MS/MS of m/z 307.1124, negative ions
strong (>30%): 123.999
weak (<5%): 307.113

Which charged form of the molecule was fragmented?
[M-H]-
Formula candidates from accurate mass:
C15H20N2O3S (+0.7 ppm), C12H19ClF2N4O (-6.1 ppm), C7H16F4N6O3 (-7.5 ppm), C14H23Cl2FN2 (-8.3 ppm); 43 CHNOPSFCl formulas within 10 ppm
What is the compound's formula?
C15H20N2O3S
Tentative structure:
O=C(C(C)Sc1ccc(O)cc1)N1CCN(C(C)=O)CC1
Instrument:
Bruker timsTOF Pro 2
CE:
20 eV
CCS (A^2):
171.0
